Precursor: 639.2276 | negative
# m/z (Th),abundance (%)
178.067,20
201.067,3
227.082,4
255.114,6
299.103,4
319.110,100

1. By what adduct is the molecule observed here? [2M-H]-
2. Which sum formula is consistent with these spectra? C16H17FN2O4
3. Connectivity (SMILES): O=C(NC1(C(=O)O)CCC1)c1cc(N2CCCC2=O)ccc1F
4. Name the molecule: 1-[2-fluoro-5-(2-oxopyrrolidin-1-yl)benzamido]cyclobutane-1-carboxylic acid
5. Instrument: Bruker timsTOF Pro 2
6. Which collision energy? 20/40/60 eV combined
7. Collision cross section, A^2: 239.1
